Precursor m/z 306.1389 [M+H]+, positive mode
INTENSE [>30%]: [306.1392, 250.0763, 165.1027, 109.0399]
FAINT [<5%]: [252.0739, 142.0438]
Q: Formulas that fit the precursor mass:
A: C10H22ClF2N3O3 (-0.5 ppm), C11H20FN5O2S (-1.8 ppm), C14H19N5OS (+1.9 ppm), C11H17F2N5O3 (+5.5 ppm), C10H21F2NO7 (+9.9 ppm); 28 CHNOPSFCl formulas within 10 ppm
Q: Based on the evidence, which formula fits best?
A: C14H19N5OS
Q: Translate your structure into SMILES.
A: Cc1c(C(=O)Nc2nnc(C3CC3)s2)cnn1C(C)(C)C
Q: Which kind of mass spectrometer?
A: Bruker timsTOF Pro 2
Q: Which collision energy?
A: 20 eV
Q: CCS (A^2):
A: 178.4
